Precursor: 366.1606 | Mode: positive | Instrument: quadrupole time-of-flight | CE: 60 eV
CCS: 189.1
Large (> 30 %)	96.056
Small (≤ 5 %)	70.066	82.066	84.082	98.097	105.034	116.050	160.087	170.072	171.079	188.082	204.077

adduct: [M+H]+
neutral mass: 365.1522
precursor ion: C16H24N5O3S+
fragments: 96.056 C4H6N3+; 82.066 C5H8N+
diagnostic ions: 70.066 = pyrrolinium (proline/pyrrolidine immonium)
formula: C16H23N5O3S
rdbe: 8
groups: secondary amine; sulfonamide; benzene ring; pyrrolidine
name: methyl[(1-{4-[(1-methyl-1H-1,2,4-triazol-5-yl)methoxy]benzenesulfonyl}pyrrolidin-2-yl)methyl]amine
smiles: CNCC1CCCN1S(=O)(=O)c1ccc(OCc2ncnn2C)cc1
